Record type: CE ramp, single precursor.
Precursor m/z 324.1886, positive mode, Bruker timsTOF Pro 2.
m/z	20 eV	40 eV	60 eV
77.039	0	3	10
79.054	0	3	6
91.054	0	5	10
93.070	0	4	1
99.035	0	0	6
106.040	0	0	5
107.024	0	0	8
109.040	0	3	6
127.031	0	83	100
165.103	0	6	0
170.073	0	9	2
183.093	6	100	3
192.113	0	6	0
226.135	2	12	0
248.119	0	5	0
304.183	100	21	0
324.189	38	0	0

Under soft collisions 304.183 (C17H23FN3O+) leads; under hard collisions 127.031 (C5H4FN2O+) leads.
Q: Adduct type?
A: [M+H]+
Q: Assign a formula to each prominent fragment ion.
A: 304.183 C17H23FN3O+, 226.135 C11H17FN3O+, 183.093 C9H12FN2O+, 127.031 C5H4FN2O+
Q: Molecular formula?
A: C17H23F2N3O
Q: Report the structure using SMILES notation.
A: CC(C)Cn1cc(C(F)F)c(C(=O)N2CC3CC=CCC3C2)n1
Q: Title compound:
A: 2-[4-(difluoromethyl)-1-(2-methylpropyl)-1H-pyrazole-3-carbonyl]-2,3,3a,4,7,7a-hexahydro-1H-isoindole
